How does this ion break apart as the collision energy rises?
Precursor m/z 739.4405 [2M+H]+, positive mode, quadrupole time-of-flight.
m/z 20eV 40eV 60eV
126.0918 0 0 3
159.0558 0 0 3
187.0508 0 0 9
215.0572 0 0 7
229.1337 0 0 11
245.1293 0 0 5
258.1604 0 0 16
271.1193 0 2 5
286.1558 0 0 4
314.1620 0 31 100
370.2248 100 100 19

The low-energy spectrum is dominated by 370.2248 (C20H28N5O2+), the high-energy spectrum by 314.1620 (C16H20N5O2+).
Elemental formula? C20H27N5O2
Report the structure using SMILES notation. CC1CCCCN1C(=O)c1ccc(NC(=O)c2cn(C(C)(C)C)nn2)cc1
